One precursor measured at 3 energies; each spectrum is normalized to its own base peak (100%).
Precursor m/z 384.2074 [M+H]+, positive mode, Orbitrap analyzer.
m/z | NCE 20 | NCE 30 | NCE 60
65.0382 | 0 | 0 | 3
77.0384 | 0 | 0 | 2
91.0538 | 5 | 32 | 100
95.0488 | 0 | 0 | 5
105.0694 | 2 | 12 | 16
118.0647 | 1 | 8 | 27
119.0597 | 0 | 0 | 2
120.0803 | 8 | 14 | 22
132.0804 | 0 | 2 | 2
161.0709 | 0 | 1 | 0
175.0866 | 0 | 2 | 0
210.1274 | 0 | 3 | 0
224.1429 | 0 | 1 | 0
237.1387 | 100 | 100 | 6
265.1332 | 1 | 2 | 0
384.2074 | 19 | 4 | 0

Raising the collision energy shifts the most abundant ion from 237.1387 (C16H17N2+) to 91.0538 (C7H7+).
- Top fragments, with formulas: 237.1387 C16H17N2+, 120.0803 C8H10N+, 118.0647 C8H8N+, 105.0694 C8H9+, 91.0538 C7H7+
- What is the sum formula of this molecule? C25H25N3O
- Candidate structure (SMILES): CC(=NN1C(=O)CN(Cc2ccccc2)C1c1ccc(C)cc1)c1ccccc1
